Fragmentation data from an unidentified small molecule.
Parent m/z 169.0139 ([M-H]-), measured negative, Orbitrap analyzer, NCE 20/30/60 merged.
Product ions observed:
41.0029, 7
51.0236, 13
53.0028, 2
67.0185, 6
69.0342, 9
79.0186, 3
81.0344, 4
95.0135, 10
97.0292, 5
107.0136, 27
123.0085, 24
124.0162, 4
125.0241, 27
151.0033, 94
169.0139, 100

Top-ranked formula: C7H6O5. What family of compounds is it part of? Benzene and substituted derivatives / Benzoic acids and derivatives. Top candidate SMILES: O=C(O)c1ccc(O)c(O)c1O. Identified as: 2,3,4-TRIHYDROXYBENZOIC ACID.
